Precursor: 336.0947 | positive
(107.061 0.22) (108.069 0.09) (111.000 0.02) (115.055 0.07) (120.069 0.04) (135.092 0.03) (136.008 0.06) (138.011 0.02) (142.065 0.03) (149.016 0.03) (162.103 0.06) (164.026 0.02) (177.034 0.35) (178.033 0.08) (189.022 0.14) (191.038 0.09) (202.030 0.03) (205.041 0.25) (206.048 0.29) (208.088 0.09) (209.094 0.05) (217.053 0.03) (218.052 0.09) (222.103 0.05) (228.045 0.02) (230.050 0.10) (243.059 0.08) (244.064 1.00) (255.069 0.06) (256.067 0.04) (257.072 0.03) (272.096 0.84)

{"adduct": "[M+H]+", "formula": "C16H18ClN3OS", "rdbe": "9", "smiles": "CS(=O)C1(CNc2ccc(-c3ccccc3Cl)nn2)CCC1", "name": "6-(2-chlorophenyl)-N-[(1-methanesulfinylcyclobutyl)methyl]pyridazin-3-amine", "instrument": "Bruker timsTOF Pro 2", "collision_energy": "40 eV"}
